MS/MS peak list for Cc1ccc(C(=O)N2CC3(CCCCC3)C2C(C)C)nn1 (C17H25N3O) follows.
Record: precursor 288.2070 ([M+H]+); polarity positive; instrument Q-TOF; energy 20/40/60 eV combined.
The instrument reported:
288.2074	100	C17H26N3O+
232.1449	13	C13H18N3O+
164.0820	2	C8H10N3O+
151.1485	5	C11H19+
150.0668	79	C7H8N3O+
138.0666	72	C6H8N3O+
121.0402	59	C6H5N2O+
109.1015	4	C8H13+
95.0859	43	C7H11+
93.0706	3	C7H9+
93.0451	16	C5H5N2+
81.0699	8	C6H9+
79.0544	2	C6H7+
69.0700	5	C5H9+
67.0545	9	C5H7+
65.0387	9	C5H5+
Ion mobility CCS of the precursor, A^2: 172.6
